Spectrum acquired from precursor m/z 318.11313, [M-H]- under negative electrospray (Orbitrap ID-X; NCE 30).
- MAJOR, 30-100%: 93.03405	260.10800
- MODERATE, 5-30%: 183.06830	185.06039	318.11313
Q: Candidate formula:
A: C20H17NO3
Q: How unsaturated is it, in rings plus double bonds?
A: 13
Q: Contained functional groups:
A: amide, benzene ring
Q: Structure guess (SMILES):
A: O=C(COc1ccccc1)Nc1ccc(Oc2ccccc2)cc1
